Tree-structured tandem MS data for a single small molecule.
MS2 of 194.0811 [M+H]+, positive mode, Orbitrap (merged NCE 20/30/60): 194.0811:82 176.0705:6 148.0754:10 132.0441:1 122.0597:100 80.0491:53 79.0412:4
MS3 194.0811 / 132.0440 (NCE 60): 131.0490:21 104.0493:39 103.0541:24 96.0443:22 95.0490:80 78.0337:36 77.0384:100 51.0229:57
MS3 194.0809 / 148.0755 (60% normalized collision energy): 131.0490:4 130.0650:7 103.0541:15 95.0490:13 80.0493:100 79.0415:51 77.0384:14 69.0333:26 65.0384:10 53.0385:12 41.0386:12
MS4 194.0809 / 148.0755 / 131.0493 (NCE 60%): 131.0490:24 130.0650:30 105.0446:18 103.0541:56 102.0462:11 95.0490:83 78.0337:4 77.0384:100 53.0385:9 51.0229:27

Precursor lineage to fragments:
C10H12NO3+, minus C2H6O2 gives C8H6NO+
C10H12NO3+, minus CH2O2 gives C9H10NO+, minus H3N gives C9H7O+
Molecular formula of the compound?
C10H11NO3
Give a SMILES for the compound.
O=C(O)C1CC(O)(c2cccnc2)C1
